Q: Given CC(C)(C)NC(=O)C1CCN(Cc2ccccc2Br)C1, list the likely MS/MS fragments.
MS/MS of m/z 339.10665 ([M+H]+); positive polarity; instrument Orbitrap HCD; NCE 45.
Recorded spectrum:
57.06982 (7); 70.06501 (8); 168.96473 (100); 238.02264 (4); 265.03354 (5); 266.01761 (39); 283.04415 (8); 339.10642 (6)
